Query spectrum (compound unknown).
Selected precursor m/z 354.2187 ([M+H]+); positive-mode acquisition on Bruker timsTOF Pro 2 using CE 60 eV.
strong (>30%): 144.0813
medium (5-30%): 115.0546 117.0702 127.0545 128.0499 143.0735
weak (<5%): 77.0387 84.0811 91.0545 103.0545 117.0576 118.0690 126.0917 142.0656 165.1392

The [M+H]+ assignment implies a neutral mass of 354.2187 - 1.0073 = 353.2114 Da.
Of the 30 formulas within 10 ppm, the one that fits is C21H27N3O2 (+3.1 ppm, RDBE 10).
Here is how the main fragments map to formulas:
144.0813 C10H10N+, loss of C11H18N2O2
143.0735 C10H9N+, loss of C11H19N2O2
128.0499 C9H6N+, loss of C12H22N2O2
127.0545 C10H7+, loss of C11H21N3O2
115.0546 C9H7+, loss of C12H21N3O2
91.0545 C7H7+, loss of C14H21N3O2
84.0811 C5H10N+, loss of C16H18N2O2
Matched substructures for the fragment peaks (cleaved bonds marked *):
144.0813 *Cn1c(C)cc2ccccc21
143.0735 *Cn1c(C)cc2ccccc21
128.0499 *n1c(C)cc2ccccc21
84.0811 *CC1CCCN1*
Verdict: N-cyclopropyl-N-({1-[2-(2-methyl-1H-indol-1-yl)acetyl]pyrrolidin-2-yl}methyl)acetamide, formula C21H27N3O2, SMILES CC(=O)N(CC1CCCN1C(=O)Cn1c(C)cc2ccccc21)C1CC1.
